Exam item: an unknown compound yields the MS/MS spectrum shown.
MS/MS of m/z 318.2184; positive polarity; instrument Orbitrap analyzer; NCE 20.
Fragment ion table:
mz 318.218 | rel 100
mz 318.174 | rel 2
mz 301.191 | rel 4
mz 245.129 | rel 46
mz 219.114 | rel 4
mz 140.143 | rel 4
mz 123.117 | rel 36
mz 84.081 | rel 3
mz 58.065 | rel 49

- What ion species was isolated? [M+H]+
- What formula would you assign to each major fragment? 245.129 C14H17N2O2+, 219.114 C12H15N2O2+, 140.143 C9H18N+, 123.117 C9H15+, 58.065 C3H8N+
- Molecular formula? C18H27N3O2
- Structural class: Amino acids, peptides, and analogues
- Candidate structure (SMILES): c1(NC(=O)C(=O)NC2CC(C)(C)NC(C)(C)C2)ccc(C)cc1
